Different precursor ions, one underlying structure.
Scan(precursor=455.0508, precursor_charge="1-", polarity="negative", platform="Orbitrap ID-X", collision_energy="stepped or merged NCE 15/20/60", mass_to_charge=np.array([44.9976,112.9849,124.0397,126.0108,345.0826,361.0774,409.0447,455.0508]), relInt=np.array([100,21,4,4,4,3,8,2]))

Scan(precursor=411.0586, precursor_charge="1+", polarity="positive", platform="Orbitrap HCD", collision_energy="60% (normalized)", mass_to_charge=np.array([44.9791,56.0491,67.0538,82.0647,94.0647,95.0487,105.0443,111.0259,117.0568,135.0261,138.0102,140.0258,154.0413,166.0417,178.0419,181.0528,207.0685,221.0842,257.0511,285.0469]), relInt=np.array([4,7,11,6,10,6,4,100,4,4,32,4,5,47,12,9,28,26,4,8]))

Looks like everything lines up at 410.0526 from 455.0508 as [M+HCOO]-; 410.0513 from 411.0586 as [M+H]+ neutral.
formula	C18H19ClN2O3S2
fragments	from the [M+HCOO]- precursor, 409.0447 C18H18ClN2O3S2-; 345.0826 C18H18ClN2OS-
smiles	O=C1CN(CCc2cccs2)C2CS(=O)(=O)CC2N1c1ccc(Cl)cc1
